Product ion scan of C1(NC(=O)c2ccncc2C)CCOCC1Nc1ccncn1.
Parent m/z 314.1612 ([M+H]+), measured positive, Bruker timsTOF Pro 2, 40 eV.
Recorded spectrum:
83.0496;28 "C5H7O+"
92.0499;58 "C6H6N+"
96.0560;78 "C4H6N3+"
108.0560;40 "C5H6N3+"
120.0448;100 "C7H6NO+"
148.0871;27 "C8H10N3+"
150.0667;29 "C7H8N3O+"
178.0980;71 "C9H12N3O+"
